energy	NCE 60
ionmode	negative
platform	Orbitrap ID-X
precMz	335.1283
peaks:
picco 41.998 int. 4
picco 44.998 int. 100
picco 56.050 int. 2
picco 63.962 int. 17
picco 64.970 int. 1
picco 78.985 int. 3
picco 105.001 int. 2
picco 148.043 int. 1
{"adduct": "[M+HCOO]-", "candidate_formulas": "C12H22N2O4S (+0.2 ppm), C15H19ClN4 (+0.9 ppm), C13H15FN6O (+3.3 ppm), C13H18N6S (-4.4 ppm), C7H17F3N6O3 (-4.6 ppm); 13 CHNOPSFCl formulas within 5 ppm", "formula": "C12H22N2O4S", "smiles": "COC1(CNC(=O)N2CCS(=O)(=O)CC2C)CCC1"}
